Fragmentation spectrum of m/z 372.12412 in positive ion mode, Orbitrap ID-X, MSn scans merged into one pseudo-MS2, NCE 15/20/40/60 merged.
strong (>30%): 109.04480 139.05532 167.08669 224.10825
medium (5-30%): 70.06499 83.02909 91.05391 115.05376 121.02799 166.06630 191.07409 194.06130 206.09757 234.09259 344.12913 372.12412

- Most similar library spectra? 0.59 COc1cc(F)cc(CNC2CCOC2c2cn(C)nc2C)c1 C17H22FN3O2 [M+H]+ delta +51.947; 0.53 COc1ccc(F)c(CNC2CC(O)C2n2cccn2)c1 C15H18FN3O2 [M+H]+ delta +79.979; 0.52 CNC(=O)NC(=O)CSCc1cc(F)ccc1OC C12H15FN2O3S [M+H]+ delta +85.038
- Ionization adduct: [M+H]+
- Suggest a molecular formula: C20H18FNO5
- Substructure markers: 109.04480 = fluorobenzyl
- Candidate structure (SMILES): CCC1Oc2ccccc2C(=O)N(CC(=O)c2cc(F)ccc2OC)C1=O
